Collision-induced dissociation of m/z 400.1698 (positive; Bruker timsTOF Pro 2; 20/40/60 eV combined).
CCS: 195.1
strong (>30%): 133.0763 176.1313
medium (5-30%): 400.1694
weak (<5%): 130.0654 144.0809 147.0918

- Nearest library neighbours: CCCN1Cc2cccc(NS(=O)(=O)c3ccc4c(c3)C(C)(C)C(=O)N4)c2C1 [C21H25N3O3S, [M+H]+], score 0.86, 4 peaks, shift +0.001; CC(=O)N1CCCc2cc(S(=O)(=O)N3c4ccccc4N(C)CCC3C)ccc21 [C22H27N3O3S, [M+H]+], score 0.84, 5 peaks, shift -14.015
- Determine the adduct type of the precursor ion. [M+H]+
- Elemental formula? C21H25N3O3S
- Give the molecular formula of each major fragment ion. 176.1313 C11H16N2+; 147.0918 C9H11N2+; 133.0763 C8H9N2+
- Substructure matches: lactam, aniline nitrogen, sulfonamide, benzene ring
- Structure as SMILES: CC1CN(C)c2ccccc2N(S(=O)(=O)c2ccc3c(c2)C(C)(C)C(=O)N3)C1
